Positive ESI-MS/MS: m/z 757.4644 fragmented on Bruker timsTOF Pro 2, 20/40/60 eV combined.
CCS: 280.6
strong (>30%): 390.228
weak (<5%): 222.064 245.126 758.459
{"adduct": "[2M+Na]+", "neutral_mass": "367.2372", "formula": "C21H29N5O", "smiles": "Cc1c(CC(=O)N2CCCC(N3CCCC3)CC2)nnn1-c1ccccc1"}
